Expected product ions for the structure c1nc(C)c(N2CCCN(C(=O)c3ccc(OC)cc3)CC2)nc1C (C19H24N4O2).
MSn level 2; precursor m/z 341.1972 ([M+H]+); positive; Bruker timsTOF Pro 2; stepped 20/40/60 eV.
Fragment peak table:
341.198 (rel. 26)
135.045 (rel. 100)
107.049 (rel. 10)
92.026 (rel. 7)
77.039 (rel. 16)
CCS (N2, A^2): 179.2
